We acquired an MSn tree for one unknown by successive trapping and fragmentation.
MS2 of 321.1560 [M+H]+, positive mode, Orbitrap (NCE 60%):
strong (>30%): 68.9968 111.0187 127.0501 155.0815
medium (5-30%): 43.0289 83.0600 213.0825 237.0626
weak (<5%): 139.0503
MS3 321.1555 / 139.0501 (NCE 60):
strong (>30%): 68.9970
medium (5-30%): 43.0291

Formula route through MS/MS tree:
C15H21N4O4+, minus C9H14N2O2 gives C6H7N2O2+
Formula: C15H20N4O4
Smiles: CCOC(=O)c1cnn(-c2nc(OCC)cc(OCC)n2)c1C
Name: ethyl 1-(4,6-diethoxy-2-pyrimidinyl)-5-methyl-1H-pyrazole-4-carboxylate
